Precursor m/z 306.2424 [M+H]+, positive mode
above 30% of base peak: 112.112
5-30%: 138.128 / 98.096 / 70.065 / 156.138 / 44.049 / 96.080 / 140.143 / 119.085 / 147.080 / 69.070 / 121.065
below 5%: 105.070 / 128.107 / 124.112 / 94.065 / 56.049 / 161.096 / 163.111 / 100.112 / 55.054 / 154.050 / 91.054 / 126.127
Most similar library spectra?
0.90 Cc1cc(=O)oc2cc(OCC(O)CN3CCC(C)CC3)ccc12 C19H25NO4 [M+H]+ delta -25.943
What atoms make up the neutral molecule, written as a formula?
C19H31NO2
Note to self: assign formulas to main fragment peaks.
156.138 C9H18NO+, 140.143 C9H18N+, 138.128 C9H16N+, 112.112 C7H14N+, 98.096 C6H12N+, 96.080 C6H10N+, 70.065 C4H8N+, 44.049 C2H6N+
Any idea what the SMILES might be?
Cc1ccc(C(C)C)c(OCC(O)CN2CCC(C)CC2)c1
Name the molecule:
1-(2-isopropyl-5-methylphenoxy)-3-(4-methyl-1-piperidinyl)-2-propanol
Instrument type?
Orbitrap ID-X
Energy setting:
NCE 60%
